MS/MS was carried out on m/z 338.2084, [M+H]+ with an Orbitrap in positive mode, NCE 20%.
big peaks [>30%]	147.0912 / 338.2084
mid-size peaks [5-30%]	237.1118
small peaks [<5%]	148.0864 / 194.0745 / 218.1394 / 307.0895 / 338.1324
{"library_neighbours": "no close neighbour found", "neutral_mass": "337.2015", "candidate_formulas": "C10H24F5N7 (-0.6 ppm), C10H27N9O2S (+0.8 ppm), C18H23N7 (-1.1 ppm), C17H27N3O4 (+2.9 ppm); 12 CHNOPSFCl formulas within 5 ppm", "formula": "C18H23N7", "fragments": "148.0864 C8H10N3+; 147.0912 C9H11N2+", "groups": "pyridine, piperazine, pyrimidine", "smiles": "CCCc1c(C)nc2ncnn2c1N1CCN(c2ccccn2)CC1", "name": "1-{5-METHYL-6-PROPYL-[1,2,4]TRIAZOLO[1,5-A]PYRIMIDIN-7-YL}-4-(PYRIDIN-2-YL)PIPERAZINE"}
